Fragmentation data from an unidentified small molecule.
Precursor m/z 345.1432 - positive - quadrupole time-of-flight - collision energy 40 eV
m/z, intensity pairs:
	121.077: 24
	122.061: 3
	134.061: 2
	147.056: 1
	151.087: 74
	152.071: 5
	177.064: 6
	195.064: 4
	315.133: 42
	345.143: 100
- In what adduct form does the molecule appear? [M+H]+
- Proposed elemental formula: C16H19F3N2O3
- SMILES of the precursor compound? O=C(CCC1CCC(C(F)(F)F)O1)Nc1cnc2c(c1)COCC2
- What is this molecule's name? rac-N-{5H,7H,8H-pyrano[4,3-b]pyridin-3-yl}-3-[(2R,5S)-5-(trifluoromethyl)oxolan-2-yl]propanamide
